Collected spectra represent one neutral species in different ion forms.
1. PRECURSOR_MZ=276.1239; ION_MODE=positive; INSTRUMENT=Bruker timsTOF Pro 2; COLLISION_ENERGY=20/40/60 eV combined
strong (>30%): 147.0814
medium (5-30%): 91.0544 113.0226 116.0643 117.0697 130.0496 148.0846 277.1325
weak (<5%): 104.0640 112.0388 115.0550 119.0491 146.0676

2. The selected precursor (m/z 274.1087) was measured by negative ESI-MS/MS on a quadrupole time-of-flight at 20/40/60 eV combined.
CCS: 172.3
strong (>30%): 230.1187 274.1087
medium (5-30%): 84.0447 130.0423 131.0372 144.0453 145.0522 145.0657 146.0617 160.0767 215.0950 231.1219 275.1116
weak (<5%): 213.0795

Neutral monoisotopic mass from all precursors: 275.1166 from 276.1239 as [M+H]+, 275.1160 from 274.1087 as [M-H]-.
Give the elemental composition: C15H17NO4
Which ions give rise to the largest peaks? from the [M-H]- precursor, 230.1187 C14H16NO2-; 146.0617 C9H8NO-; 145.0657 C10H9O-; 130.0423 C9H6O-; 84.0447 C4H6NO-
Please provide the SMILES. COc1cccc2c1CCC2NC(=O)C1(C(=O)O)CC1
